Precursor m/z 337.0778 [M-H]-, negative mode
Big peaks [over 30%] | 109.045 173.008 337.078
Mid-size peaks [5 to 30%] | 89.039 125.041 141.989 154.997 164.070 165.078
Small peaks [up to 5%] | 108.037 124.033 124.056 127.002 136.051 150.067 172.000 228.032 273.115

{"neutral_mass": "338.0849", "candidate_formulas": "C14H15FN4O3S (+0.6 ppm), C8H21Cl2FN6OS (-2.3 ppm), C12H20ClF4O2P (+7.5 ppm), C10H17F3O9 (+7.7 ppm); 99 CHNOPSFCl formulas within 10 ppm", "formula": "C14H15FN4O3S", "precursor_ion": "C14H14FN4O3S-", "smiles": "c1(NS(=O)(=O)c2cccc(F)c2C)cc2n(n1)CCN(C)C2=O", "instrument": "Bruker timsTOF Pro 2", "collision_energy": "40 eV", "ccs": "242.9"}
